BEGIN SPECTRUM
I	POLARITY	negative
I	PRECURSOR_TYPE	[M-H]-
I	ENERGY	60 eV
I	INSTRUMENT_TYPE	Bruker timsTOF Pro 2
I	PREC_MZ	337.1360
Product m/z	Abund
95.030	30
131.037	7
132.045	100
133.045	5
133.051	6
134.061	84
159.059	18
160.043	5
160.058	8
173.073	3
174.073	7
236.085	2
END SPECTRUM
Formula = C20H19FN2O2
Smiles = O=C(c1cc2c([nH]c1=O)CCC2)N1CC=C(c2ccc(F)cc2)CC1
